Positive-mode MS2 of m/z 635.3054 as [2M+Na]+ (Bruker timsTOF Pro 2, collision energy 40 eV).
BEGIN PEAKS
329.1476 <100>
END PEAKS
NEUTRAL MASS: 306.1580
FORMULA: C16H22N2O4
PRECURSOR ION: C32H44N4NaO8+
